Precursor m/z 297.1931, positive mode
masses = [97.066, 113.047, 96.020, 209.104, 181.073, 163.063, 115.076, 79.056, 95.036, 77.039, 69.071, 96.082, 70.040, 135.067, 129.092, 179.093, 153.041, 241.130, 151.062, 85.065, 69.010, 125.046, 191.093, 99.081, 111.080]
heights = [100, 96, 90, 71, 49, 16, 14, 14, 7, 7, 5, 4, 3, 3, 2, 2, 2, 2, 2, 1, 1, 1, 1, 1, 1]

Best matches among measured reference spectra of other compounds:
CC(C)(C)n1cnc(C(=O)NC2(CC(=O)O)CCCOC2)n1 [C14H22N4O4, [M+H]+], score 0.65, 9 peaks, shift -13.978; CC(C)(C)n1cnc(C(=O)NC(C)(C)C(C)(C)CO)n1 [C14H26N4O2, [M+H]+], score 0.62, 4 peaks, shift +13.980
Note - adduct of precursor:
[M+H]+
Candidate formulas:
C12H29N2O4P (-2.3 ppm), C14H24N4O3 (+3.3 ppm), C14H27ClF2N2 (+9.3 ppm); 13 CHNOPSFCl formulas within 10 ppm
Which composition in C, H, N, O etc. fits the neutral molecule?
C14H24N4O3
Fragment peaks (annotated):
209.104 C9H13N4O2+; 181.073 C7H9N4O2+; 163.063 C7H7N4O+; 115.076 C6H11O2+; 113.047 C3H5N4O+; 97.066 C6H9O+; 96.020 C3H2N3O+; 79.056 C6H7+
Equivalents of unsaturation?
5
Functional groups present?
amide, methoxy
Can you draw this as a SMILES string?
COCCC1(NC(=O)c2ncn(C(C)(C)C)n2)CCOC1
Instrument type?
Bruker timsTOF Pro 2
Energy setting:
40 eV
CCS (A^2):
171.6
